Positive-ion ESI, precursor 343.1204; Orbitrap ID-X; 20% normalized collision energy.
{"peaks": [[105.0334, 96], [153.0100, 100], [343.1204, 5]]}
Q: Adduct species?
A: [M+H]+
Q: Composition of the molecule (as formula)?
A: C19H19ClN2O2
Q: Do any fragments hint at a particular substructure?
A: 105.0334 = benzoyl
Q: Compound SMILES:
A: Cc1ccc(Cl)cc1C(=O)N1CCN(C(=O)c2ccccc2)CC1
